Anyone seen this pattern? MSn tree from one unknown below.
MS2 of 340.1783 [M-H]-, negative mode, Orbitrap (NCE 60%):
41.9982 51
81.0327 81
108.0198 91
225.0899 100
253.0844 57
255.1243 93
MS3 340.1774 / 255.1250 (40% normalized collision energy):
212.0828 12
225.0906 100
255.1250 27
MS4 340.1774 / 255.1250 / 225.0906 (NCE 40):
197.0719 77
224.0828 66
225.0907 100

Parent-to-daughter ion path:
C18H22N5O2-, minus C4H7NO gives C14H15N4O-, minus CH4N gives C13H11N3O-
Composition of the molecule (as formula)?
C18H23N5O2
SMILES:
CNCc1c(C)cc(C(=O)Nc2cn[nH]c2C(=O)NC2CC2)cc1C
